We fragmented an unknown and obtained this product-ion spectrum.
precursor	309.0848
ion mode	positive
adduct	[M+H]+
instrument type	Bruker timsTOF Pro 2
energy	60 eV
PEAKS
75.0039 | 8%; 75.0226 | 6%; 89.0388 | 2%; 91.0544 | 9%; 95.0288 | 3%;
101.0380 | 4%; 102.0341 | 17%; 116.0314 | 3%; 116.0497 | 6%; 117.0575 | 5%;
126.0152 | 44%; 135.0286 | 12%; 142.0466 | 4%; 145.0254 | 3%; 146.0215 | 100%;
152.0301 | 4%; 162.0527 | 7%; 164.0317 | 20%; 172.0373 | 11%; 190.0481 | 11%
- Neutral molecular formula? C15H11F3N2O2
- Which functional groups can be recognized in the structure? nitrile; benzene ring; pyridine; trifluoromethyl
- Name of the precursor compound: 4-{2-[2-oxo-5-(trifluoromethyl)-1,2-dihydropyridin-1-yl]ethoxy}benzonitrile
- Elucidated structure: N#Cc1ccc(OCCn2cc(C(F)(F)F)ccc2=O)cc1
